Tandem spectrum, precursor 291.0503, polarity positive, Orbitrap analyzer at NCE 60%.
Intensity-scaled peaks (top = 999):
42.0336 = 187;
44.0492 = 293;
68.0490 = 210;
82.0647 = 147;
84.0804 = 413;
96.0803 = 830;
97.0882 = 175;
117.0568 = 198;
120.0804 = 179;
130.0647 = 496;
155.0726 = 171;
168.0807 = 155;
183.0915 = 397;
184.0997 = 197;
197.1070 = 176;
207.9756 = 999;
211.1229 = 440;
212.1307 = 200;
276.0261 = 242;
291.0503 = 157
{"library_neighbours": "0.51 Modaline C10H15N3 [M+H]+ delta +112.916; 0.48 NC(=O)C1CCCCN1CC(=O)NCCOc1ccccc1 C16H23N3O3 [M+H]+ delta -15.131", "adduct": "[M+H-H2O]+", "formula": "C14H17BrN2O", "diagnostic_ions": "130.0647 = indolylmethyl (quinolinium)", "smiles": "CN1CCCC1C(O)c1c[nH]c2ccc(Br)cc12"}
